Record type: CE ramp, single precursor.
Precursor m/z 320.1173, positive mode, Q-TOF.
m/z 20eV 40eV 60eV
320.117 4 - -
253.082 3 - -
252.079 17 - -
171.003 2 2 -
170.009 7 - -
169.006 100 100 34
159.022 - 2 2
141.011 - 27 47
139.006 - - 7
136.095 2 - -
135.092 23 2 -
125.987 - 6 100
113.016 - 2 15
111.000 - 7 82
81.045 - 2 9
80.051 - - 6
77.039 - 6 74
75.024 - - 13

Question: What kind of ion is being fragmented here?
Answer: [M+H]+
Question: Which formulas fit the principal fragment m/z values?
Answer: 252.079 C13H15ClNO2+, 169.006 C8H6ClO2+, 141.011 C7H6ClO+, 135.092 C8H11N2+, 113.016 C6H6Cl+, 111.000 C6H4Cl+, 77.039 C6H5+, 75.024 C6H3+
Question: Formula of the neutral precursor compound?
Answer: C16H18ClN3O2
Question: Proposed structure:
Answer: COc1cc(C(=O)N2CCCCC2c2cn[nH]c2)ccc1Cl
